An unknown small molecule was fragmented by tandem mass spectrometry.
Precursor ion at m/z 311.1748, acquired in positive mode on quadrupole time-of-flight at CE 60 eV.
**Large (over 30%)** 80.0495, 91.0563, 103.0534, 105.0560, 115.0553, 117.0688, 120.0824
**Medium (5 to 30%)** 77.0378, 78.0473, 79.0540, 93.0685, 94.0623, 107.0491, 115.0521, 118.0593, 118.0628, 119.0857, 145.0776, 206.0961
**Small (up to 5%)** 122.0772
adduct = [M+H]+
formula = C19H22N2O2
smiles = O=C(COc1ccc2c(c1)CCC2)N1CCCC1c1ccc[nH]1
